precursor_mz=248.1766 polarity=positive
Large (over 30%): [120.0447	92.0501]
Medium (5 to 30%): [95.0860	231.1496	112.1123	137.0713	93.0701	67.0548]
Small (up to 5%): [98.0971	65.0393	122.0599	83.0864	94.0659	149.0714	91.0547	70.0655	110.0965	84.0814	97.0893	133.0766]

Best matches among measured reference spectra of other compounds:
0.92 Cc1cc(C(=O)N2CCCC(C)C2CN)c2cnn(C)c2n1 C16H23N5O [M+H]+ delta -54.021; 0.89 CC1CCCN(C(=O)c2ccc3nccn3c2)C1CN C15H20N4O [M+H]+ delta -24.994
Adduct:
[M+H]+
Formulas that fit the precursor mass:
C12H26NO2P (-3.2 ppm), C14H21N3O (+3.5 ppm), C7H18FN9 (+9.7 ppm); 5 CHNOPSFCl formulas within 10 ppm
Elemental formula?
C14H21N3O
Which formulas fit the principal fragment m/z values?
231.1496 C14H19N2O+, 120.0447 C7H6NO+, 112.1123 C7H14N+, 95.0860 C7H11+, 92.0501 C6H6N+
Mass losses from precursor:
H3N (ammonia) to 231.1496
Annotated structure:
Cc1cncc(C(=O)N2CCCC(C)C2CN)c1
Name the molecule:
1-[3-methyl-1-(5-methylpyridine-3-carbonyl)piperidin-2-yl]methanamine
MS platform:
Bruker timsTOF Pro 2
Collision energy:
40 eV
